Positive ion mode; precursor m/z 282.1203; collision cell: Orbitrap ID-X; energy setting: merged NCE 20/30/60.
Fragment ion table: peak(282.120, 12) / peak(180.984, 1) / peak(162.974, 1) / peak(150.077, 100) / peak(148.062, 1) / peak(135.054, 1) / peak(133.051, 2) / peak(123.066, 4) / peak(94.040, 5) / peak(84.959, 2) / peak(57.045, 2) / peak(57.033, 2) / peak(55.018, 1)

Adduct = [M+H]+
Candidate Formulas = C11H15N5O4 (+2.2 ppm), C12H11N9 (-2.6 ppm), C9H20FN5S2 (-5.0 ppm); 10 CHNOPSFCl formulas within 5 ppm
Formula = C11H15N5O4
Precursor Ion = C11H16N5O4+
Neutral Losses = C5H8O4 (an anhydropentose) to 150.077
Class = Nucleosides, nucleotides, and analogues > Purine nucleosides
Smiles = CNc1ncnc2c1ncn2C1OC(CO)C(O)C1O
Name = N6-Methyladenosine
